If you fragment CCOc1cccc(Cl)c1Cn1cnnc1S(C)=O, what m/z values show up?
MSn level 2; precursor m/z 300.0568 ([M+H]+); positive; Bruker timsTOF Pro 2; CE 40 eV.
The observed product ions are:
idx;m/z;相対強度;帰属
1;77.039;0.21;C6H5+
2;105.070;0.63;C8H9+
3;125.016;1.00;C7H6Cl+
4;133.066;0.23;C9H9O+
5;134.073;0.36;
6;141.011;0.89;C7H6ClO+
7;141.047;0.22;C8H10Cl+
8;169.042;0.66;
